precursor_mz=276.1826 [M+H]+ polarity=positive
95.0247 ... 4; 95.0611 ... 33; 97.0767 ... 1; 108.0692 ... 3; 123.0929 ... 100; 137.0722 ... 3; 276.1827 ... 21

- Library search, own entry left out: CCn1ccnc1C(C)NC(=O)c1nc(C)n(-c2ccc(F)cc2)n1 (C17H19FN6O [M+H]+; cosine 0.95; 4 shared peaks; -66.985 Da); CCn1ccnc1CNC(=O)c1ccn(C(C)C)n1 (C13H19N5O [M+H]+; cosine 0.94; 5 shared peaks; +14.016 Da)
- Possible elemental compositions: C11H22FN5O2 (-1.6 ppm), C14H21N5O (+2.6 ppm), C14H29NS2 (+4.3 ppm), C9H21F4N5 (+7.3 ppm), C11H25N5OS (-9.7 ppm); 8 CHNOPSFCl formulas within 10 ppm
- Top-ranked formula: C14H21N5O
- Suggested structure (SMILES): CCn1ccnc1C(C)NC(=O)c1ccn(C(C)C)n1
- Instrument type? Bruker timsTOF Pro 2
- CE: stepped 20/40/60 eV
- Collision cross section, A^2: 169.8
